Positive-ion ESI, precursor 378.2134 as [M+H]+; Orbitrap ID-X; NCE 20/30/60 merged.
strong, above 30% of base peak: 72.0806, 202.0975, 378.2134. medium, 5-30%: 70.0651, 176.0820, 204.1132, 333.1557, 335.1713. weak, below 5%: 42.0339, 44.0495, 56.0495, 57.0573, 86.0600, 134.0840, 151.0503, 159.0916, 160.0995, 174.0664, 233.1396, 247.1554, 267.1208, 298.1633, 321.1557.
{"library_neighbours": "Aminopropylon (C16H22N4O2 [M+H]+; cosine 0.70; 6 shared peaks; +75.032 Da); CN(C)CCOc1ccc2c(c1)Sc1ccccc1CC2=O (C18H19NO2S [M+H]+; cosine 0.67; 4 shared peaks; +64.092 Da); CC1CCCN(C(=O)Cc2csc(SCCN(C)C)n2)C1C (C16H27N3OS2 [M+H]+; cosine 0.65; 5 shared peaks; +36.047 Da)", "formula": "C18H27N5O4", "fragments": "333.1557 C16H21N4O4+, 202.0975 C11H12N3O+, 72.0806 C4H10N+", "rdbe": "8", "groups": "ester; methoxy; tertiary amine; urea; pyridine; piperazine; morpholine", "smiles": "COC(=O)C1CN(C(=O)NCc2ccnc(N3CCN(C)CC3)c2)CCO1"}
